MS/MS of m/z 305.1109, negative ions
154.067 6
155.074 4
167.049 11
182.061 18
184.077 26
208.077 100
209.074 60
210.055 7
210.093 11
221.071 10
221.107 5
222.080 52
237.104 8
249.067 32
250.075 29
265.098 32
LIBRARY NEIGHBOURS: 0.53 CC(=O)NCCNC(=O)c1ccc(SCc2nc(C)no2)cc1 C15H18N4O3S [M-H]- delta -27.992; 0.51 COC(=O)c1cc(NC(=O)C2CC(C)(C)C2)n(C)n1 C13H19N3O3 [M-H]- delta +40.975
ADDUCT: [M-H]-
FORMULA: C16H16F2N2O2
FRAGMENTS: 249.067 C15H9N2O2-, 222.080 C14H10N2O-, 209.074 C10H10FN2O2-
GROUPS: amide; benzene ring; pyridine
SMILES: Cc1[nH]c(=O)c(C(=O)N(C)CC(F)F)cc1-c1ccccc1
INSTRUMENT: Bruker timsTOF Pro 2
COLLISION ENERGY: 40 eV
CCS: 172.5
